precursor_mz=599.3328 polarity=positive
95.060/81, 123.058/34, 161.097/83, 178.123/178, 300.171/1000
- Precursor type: [2M+H]+
- Molecule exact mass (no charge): 299.1634
- Formula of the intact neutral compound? C17H21N3O2
- Main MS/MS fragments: 300.171 C17H22N3O2+; 178.123 C11H16NO+; 161.097 C11H13O+; 95.060 C5H7N2+
- Annotated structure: COc1ccccc1C1CCN(C(=O)Cc2cnn(C)c2)C1
- Instrument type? Bruker timsTOF Pro 2
- Collision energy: stepped 20/40/60 eV
- Collision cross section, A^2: 254.0
